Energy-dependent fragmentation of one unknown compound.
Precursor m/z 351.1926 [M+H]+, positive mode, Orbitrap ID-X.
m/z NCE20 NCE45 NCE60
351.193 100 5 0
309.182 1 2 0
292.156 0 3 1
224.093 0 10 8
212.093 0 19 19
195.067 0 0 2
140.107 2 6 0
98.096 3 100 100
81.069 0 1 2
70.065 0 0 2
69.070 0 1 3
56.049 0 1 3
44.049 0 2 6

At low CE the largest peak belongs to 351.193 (C19H23N6O+); by high CE, 98.096 (C6H12N+) is largest.
1. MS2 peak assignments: 212.093 C11H10N5+, 98.096 C6H12N+
2. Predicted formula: C19H22N6O
3. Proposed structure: CC(=O)N1CCC(CNc2ncnc3c2ncn3-c2ccccc2)CC1
